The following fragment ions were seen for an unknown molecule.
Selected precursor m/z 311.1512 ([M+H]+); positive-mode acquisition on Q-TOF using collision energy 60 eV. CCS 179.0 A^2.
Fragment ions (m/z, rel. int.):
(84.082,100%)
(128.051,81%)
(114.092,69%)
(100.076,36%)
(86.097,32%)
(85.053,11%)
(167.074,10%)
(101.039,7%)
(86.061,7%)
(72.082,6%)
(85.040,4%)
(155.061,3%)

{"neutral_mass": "310.1430", "formula": "C17H18N4O2", "rdbe": "11", "smiles": "CCN1CCOC(c2nnc(-c3ccc4ccccc4n3)o2)C1"}
